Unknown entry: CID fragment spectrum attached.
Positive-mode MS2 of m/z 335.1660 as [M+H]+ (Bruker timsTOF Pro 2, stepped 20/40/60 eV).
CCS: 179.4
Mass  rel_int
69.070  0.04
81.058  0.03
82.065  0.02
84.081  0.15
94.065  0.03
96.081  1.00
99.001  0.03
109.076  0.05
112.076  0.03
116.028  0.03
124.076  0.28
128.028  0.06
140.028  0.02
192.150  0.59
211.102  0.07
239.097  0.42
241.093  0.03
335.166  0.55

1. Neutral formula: C15H22N6OS
2. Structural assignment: Cc1cc(C)n(CC2CCCN2CC(=O)Nc2nnc(C)s2)n1
